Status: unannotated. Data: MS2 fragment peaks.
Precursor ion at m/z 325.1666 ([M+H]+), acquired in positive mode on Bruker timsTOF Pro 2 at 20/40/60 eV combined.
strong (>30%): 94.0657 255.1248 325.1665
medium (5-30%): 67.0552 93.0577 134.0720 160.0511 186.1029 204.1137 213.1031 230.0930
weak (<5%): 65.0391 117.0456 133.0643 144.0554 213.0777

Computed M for [M+H]+: 325.1666 - 1.0073 = 324.1593
Mass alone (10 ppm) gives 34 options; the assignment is C18H20N4O2, error +2.2 ppm, RDBE 11.
Candidate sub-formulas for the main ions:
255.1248 C14H15N4O+, loss of C4H6O
204.1137 C11H14N3O+, loss of C7H7NO
160.0511 C8H6N3O+, loss of C10H15NO
134.0720 C7H8N3+, loss of C11H13NO2
94.0657 C6H8N+, loss of C12H13N3O2
Matched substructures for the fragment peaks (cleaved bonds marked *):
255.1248 *Nc1cccc(-c2noc(C3(C#N)CCCC3)n2)c1
160.0511 *c1noc(C2(C#N)CCCC2)n1
94.0657 *C1(C#N)CCCC1
All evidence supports C18H20N4O2 with the connectivity c1(-c2noc(C3(C#N)CCCC3)n2)cccc(NC(=O)C(C)C)c1.
